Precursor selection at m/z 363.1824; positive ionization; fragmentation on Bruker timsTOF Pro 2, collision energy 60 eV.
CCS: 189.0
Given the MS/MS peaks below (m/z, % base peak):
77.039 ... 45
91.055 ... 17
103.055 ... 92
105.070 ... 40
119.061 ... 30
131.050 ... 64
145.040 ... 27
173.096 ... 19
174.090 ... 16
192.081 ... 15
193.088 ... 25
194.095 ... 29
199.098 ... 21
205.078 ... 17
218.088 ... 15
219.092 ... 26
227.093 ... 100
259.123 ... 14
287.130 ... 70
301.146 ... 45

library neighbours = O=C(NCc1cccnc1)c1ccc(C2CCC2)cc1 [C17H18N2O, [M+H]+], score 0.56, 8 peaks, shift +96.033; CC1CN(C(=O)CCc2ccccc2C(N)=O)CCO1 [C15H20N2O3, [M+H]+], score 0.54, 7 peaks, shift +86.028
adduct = [M+H]+
candidate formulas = C21H22N4O2 (+2.3 ppm), C11H23FN10OS (-2.7 ppm), C12H29Cl2FN6O (-3.5 ppm), C15H30ClF3N2S (-5.3 ppm), C14H29ClF2N2O4 (-9.0 ppm); 66 CHNOPSFCl formulas within 10 ppm
formula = C21H22N4O2
smiles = COCc1cccc(CC(=O)Nc2cccc(-c3nc(C4CC4)n[nH]3)c2)c1
